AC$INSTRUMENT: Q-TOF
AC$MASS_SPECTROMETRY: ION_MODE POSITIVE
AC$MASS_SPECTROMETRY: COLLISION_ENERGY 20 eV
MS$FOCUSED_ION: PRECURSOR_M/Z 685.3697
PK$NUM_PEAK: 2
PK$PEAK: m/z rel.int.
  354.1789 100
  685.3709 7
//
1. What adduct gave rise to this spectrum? [2M+Na]+
2. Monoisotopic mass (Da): 331.1896
3. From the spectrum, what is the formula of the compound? C18H25N3O3
4. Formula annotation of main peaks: 354.1789 C18H25N3NaO3+
